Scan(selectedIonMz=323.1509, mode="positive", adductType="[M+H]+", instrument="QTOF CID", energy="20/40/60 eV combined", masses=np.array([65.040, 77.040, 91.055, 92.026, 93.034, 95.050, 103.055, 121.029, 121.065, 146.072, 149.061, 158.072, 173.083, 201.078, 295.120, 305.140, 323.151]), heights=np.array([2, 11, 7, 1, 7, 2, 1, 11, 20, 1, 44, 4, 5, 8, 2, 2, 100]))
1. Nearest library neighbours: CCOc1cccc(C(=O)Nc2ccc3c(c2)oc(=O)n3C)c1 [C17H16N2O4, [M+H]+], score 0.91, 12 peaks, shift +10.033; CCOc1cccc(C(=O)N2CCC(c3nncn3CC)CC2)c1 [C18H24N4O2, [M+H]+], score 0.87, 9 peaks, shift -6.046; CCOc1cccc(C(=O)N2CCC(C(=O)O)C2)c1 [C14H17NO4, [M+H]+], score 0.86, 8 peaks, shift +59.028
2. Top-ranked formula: C18H18N4O2
3. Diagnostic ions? 77.040 = phenyl
4. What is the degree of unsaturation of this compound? 12
5. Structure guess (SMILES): CCOc1cccc(C(=O)Nc2cccc(-c3ncn(C)n3)c2)c1
